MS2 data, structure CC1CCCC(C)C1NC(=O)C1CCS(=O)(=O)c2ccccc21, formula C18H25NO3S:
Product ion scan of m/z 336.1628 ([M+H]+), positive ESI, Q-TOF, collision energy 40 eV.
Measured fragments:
ProductMz    Int.         annotation
69.071       3            C5H9+
91.055       3            C7H7+
111.118      4            C8H15+
115.055      5            C9H7+
116.063      30           C9H8+
117.071      26           C9H9+
135.027      26           C8H7S+
151.022      19           C8H7OS+
163.022      8            C9H7OS+
181.033      100          C9H9O2S+
209.027      4            C10H9O3S+
226.054      3            C10H12NO3S+
